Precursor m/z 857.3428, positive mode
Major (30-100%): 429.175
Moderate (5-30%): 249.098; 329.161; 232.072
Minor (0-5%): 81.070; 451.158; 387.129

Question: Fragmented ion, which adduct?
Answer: [2M+H]+
Question: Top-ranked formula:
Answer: C19H23F3N4O4
Question: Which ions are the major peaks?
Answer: 429.175 C19H24F3N4O4+; 329.161 C17H21N4O3+; 249.098 C11H13N4O3+; 232.072 C11H10N3O3+; 81.070 C6H9+
Question: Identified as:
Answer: 2,4-dioxo-1-propyl-N-[3-(2,2,2-trifluoroethoxy)cyclohexyl]-1H,2H,3H,4H-pyrido[2,3-d]pyrimidine-6-carboxamide
Question: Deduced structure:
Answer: CCCn1c(=O)[nH]c(=O)c2cc(C(=O)NC3CCCC(OCC(F)(F)F)C3)cnc21
Question: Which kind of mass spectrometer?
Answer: Bruker timsTOF Pro 2
Question: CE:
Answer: stepped 20/40/60 eV
Question: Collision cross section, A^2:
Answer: 278.5
